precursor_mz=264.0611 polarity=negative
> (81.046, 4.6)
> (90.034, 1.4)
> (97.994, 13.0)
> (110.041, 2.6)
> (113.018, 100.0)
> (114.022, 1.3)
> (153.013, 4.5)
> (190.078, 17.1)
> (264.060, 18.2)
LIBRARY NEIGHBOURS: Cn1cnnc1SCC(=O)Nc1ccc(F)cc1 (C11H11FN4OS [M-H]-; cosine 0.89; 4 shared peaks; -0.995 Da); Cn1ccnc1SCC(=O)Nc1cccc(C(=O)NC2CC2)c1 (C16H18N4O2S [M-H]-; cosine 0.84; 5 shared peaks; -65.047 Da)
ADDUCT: [M-H]-
NEUTRAL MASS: 265.0685
CANDIDATE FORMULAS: C12H12FN3OS (-0.5 ppm), C7H15F3NO4P (-2.7 ppm), C8H15ClF3NO3 (-3.3 ppm), C7H15N5O2S2 (+6.3 ppm); 25 CHNOPSFCl formulas within 10 ppm
FORMULA: C12H12FN3OS
FRAGMENTS: 113.018 C4H5N2S-, 97.994 C3H2N2S-, 81.046 C4H5N2-
GROUPS: amide; thioether; benzene ring; imidazole; aryl fluoride
NAME: N-(3-fluorophenyl)-2-[(1-methyl-1H-imidazol-2-yl)sulfanyl]acetamide
SMILES: Cn1ccnc1SCC(=O)Nc1cccc(F)c1
INSTRUMENT: Bruker timsTOF Pro 2
COLLISION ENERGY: stepped 20/40/60 eV
CCS: 157.0
